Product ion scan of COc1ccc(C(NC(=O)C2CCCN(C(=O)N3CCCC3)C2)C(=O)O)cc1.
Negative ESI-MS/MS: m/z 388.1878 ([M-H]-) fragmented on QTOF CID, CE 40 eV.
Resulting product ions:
idx|质荷比|相对强度
1|110.061|4
2|118.030|6
3|120.046|28
4|134.061|6
5|188.072|8
6|202.087|3
7|203.095|4
8|218.119|100
9|230.119|3
10|328.167|4
11|344.197|4
